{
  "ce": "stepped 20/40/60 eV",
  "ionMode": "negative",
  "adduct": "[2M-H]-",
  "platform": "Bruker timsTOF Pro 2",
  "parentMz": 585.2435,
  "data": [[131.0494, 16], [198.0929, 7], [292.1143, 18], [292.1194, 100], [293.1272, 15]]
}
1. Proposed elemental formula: C15H19NO5
2. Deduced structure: COC1COCC1NC(=O)CCc1ccc(C(=O)O)cc1
